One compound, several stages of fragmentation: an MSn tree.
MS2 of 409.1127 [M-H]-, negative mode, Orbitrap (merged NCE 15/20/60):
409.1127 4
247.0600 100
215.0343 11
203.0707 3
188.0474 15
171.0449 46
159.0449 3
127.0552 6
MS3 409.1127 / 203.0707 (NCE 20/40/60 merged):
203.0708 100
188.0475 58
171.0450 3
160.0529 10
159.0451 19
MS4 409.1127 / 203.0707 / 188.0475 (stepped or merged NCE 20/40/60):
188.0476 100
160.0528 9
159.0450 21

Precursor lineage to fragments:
C19H21O10-, minus C7H10O7 gives C12H11O3-, minus CH3 gives C11H8O3-
So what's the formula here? C19H22O10
What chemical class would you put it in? Carbohydrates and carbohydrate conjugates
Proposed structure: COc1cc(-c2c(C)cc(O)cc2OC2OC(CO)C(O)C(O)C2O)oc(=O)c1
Which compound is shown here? Aloenin
Isolated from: Aloe arborescens, Aloe vera, Aloe nyeriensis, Aloe kedongensis and 20 more
